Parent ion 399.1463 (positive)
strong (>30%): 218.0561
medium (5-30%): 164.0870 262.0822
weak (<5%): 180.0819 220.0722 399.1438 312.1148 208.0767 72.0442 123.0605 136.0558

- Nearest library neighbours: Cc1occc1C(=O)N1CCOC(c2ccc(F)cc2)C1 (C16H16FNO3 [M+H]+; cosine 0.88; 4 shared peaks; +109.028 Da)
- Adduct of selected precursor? [M+H]+
- Which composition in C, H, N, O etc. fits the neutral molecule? C20H19FN4O4
- Exercise: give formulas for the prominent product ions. 262.0822 C12H12N3O4+; 218.0561 C10H8N3O3+; 164.0870 C10H11FN+
- Best-matching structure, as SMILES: Cn1c(=O)c2cc(C(=O)N3CCOC(c4ccccc4F)C3)cnc2n(C)c1=O
- Which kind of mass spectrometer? Orbitrap ID-X
- Which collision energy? 30% (normalized)
